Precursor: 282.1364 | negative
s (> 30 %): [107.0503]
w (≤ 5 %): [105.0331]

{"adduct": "[M-H]-", "neutral_mass": "283.1433", "formula": "C15H17N5O", "fragments": "107.0503 C7H7O-", "smiles": "Cc1ccc(OCCNc2cc(C)nc3ncnn23)cc1", "instrument": "Bruker timsTOF Pro 2", "collision_energy": "40 eV", "ccs": "174.9"}
